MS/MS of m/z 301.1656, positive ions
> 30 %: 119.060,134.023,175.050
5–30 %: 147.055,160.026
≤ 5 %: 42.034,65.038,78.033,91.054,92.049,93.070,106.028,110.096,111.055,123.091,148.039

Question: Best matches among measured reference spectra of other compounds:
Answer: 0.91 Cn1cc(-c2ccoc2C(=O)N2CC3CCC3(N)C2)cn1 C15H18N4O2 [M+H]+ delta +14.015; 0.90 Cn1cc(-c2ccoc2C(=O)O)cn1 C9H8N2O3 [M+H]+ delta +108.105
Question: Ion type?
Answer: [M+H]+
Question: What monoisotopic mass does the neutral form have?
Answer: 300.1586
Question: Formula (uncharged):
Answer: C16H20N4O2
Question: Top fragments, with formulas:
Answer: 175.050 C9H7N2O2+; 160.026 C8H4N2O2+; 147.055 C8H7N2O+; 134.023 C7H4NO2+; 119.060 C7H7N2+; 92.049 C6H6N+; 78.033 C5H4N+; 42.034 C2H4N+
Question: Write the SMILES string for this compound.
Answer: Cn1cc(-c2ccoc2C(=O)N2CC3CCCC3(N)C2)cn1
Question: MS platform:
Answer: Orbitrap ID-X
Question: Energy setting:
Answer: NCE 60%
